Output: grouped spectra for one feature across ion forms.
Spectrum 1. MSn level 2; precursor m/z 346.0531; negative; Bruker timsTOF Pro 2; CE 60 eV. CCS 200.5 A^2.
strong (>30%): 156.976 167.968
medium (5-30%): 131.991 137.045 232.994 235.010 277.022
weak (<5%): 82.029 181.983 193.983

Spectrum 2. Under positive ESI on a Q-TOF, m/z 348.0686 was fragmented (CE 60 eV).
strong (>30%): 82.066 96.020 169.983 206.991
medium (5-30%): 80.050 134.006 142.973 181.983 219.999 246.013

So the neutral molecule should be 347.0604 from 346.0531 as [M-H]-, 347.0613 from 348.0686 as [M+H]+.
formula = C15H14ClN5OS
fragments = from the [M-H]- precursor, 277.022 C13H10ClN2OS-, 235.010 C11H8ClN2S-, 232.994 C11H6ClN2S-, 167.968 C7H3ClNS-, 131.991 C7H2NS-
smiles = O=C(c1c[nH]nn1)N1CCC(c2nc3cc(Cl)ccc3s2)CC1
